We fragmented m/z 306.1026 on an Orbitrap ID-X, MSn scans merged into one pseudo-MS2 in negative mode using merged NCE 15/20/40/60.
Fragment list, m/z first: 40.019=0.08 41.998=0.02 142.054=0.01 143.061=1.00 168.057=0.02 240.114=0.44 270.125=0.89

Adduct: [M+Cl]-
Formula: C15H17N3O2
Smiles: CC1(CNC(=O)c2cnc(-c3ccccc3)[nH]2)COC1
